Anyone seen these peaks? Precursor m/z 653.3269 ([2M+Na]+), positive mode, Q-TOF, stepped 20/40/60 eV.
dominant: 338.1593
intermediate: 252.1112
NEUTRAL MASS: 315.1695
PRECURSOR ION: C32H42N10NaO4+
FRAGMENTS: 338.1593 C16H21N5NaO2+
FORMULA: C16H21N5O2
RDBE: 9
GROUPS: amide; methoxy; pyridine; piperidine
SMILES: COCc1n[nH]c(C2CCCCN2C(=O)c2cccc(C)n2)n1
NAME: 2-{2-[3-(methoxymethyl)-1H-1,2,4-triazol-5-yl]piperidine-1-carbonyl}-6-methylpyridine
